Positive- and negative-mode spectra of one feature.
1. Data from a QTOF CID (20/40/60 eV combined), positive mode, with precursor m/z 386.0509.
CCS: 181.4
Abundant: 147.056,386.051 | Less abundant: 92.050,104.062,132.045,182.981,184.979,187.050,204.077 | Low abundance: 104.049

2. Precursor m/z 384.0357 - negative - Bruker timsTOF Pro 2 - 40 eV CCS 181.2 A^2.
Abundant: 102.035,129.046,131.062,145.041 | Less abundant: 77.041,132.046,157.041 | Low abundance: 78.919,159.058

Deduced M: 385.0436 from 386.0509 as [M+H]+, 385.0430 from 384.0357 as [M-H]-.
formula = C18H16BrN3O2
fragments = from the [M+H]+ precursor, 204.077 C10H10N3O2+, 187.050 C10H7N2O2+, 182.981 C8H8Br+, 147.056 C8H7N2O+, 104.062 C8H8+
smiles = CC(NC(=O)Cn1ncc(=O)c2ccccc21)c1ccc(Br)cc1
name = N-[1-(4-bromophenyl)ethyl]-2-(4-oxo-1,4-dihydrocinnolin-1-yl)acetamide
